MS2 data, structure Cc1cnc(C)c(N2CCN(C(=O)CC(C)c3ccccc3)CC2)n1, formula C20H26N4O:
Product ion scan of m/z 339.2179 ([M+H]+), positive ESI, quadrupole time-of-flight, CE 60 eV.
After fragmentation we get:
strong (>30%): 105.071 [C8H9+] 150.104 [C8H12N3+] 109.077 [C6H9N2+]
medium (5-30%): 136.088 [C7H10N3+] 107.061 [C6H7N2+] 148.088 [C8H10N3+] 79.055 [C6H7+] 103.055 [C8H7+] 77.039 [C6H5+] 91.055 [C7H7+] 123.092 [C7H11N2+] 80.050 [C5H6N+] 134.072 [C7H8N3+] 124.089 [C6H10N3+] 133.077 [C8H9N2+] 95.061 [C5H7N2+]
Ion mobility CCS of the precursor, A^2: 175.1
